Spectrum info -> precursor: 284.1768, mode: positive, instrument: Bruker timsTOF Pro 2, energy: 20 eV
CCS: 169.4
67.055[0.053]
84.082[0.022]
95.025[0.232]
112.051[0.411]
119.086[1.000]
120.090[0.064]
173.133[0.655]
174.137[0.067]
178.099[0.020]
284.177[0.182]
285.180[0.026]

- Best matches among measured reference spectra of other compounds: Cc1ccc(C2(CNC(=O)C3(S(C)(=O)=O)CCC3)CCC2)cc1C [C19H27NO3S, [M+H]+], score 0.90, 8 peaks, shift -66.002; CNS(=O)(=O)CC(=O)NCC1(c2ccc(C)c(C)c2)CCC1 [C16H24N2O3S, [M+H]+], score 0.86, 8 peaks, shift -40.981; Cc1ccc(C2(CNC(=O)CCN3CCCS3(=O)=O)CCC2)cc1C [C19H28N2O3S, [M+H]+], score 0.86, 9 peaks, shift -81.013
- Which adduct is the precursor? [M+H]+
- Formula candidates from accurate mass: C16H26ClNO (-2.7 ppm), C9H23ClFN7 (+2.7 ppm), C17H21N3O (+3.7 ppm), C11H23F2N3O3 (-4.3 ppm), C14H25N3OS (-8.2 ppm); 14 CHNOPSFCl formulas within 10 ppm
- Formula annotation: C17H21N3O
- Any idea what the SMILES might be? C(=O)(NCC1(c2ccc(C)c(C)c2)CCC1)c1cc[nH]n1
